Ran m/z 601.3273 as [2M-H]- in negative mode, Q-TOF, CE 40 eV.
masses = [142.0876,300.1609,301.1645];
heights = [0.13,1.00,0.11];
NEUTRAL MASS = 301.1678
FORMULA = C18H23NO3
SMILES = C=CC(CC(=O)NC1CCC(C(=O)O)CC1)c1ccccc1
